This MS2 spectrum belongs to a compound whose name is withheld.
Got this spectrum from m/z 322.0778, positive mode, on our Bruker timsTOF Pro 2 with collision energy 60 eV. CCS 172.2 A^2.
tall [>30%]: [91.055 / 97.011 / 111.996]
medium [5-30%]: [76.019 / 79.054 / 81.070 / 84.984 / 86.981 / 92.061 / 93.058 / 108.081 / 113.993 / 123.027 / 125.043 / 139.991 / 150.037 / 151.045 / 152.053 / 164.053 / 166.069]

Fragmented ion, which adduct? [M+H]+
What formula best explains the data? C15H16ClN3OS
Functional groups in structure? amide, pyridine, thiazole, aryl chloride
Can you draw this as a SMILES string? Cc1nc2c(s1)CCCC2CNC(=O)c1ccncc1Cl
Putative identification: 3-chloro-N-[(2-methyl-4,5,6,7-tetrahydro-1,3-benzothiazol-4-yl)methyl]pyridine-4-carboxamide
